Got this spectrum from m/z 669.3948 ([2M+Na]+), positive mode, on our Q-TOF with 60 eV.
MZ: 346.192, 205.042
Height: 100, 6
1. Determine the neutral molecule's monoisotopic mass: 323.2031
2. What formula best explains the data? C17H29N3OS
3. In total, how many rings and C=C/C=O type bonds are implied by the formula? 5
4. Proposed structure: Cc1cnc(C(C)CNC(=O)N2CCC(C(C)(C)C)CC2)s1
